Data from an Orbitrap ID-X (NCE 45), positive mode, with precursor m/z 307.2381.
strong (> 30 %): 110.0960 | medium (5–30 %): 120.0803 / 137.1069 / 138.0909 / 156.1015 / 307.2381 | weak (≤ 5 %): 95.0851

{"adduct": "[M+H]+", "formula": "C18H30N2O2", "smiles": "C1CC2NCCC2(C(=O)NC2CCC3(CCOCC3)CC2)C1", "name": "rac-(3aR,6aS)-N-{3-oxaspiro[5.5]undecan-9-yl}-octahydrocyclopenta[b]pyrrole-3a-carboxamide"}
